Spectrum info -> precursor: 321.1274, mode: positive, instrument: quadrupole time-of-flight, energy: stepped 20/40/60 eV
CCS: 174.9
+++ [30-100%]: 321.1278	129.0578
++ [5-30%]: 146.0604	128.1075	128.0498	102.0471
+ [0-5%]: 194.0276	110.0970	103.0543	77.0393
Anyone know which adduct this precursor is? [M+H]+. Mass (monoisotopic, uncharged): 320.1195. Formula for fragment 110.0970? C7H12N+. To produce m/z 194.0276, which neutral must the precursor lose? C7H13NO. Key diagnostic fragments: 77.0393 = phenyl. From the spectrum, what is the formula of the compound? C16H20N2O3S. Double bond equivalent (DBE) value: 8. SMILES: O=S(=O)(c1cccc2ncccc12)N1CCCCC(CO)C1.
